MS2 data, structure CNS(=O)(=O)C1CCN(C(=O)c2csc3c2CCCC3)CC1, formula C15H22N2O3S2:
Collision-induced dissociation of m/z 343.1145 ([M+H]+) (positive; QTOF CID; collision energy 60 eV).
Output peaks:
165.0370 999, 137.0423 591, 97.0112 391, 103.0547 353, 135.0267 184, 91.0548 118, 77.0392 97, 93.0702 69, 122.0191 67, 109.0113 61, 79.0547 49, 70.9956 28
CCS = 179.3
